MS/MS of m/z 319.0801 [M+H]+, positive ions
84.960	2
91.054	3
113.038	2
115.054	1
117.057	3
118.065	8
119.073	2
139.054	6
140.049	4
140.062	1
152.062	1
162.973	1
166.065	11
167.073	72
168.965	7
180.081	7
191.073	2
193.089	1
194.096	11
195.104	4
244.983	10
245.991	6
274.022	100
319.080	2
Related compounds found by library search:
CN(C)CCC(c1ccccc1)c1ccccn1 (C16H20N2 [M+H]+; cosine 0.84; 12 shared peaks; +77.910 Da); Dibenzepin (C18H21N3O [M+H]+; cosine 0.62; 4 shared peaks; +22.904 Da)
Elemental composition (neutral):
C16H19BrN2
Which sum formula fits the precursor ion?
C16H20BrN2+
Structure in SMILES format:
CN(C)CCC(c1ccc(Br)cc1)c1ccccn1
Which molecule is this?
Brompheniramine
Instrument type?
Orbitrap ID-X, MSn scans merged into one pseudo-MS2
Collision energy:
stepped or merged NCE 15/20/30/40/60
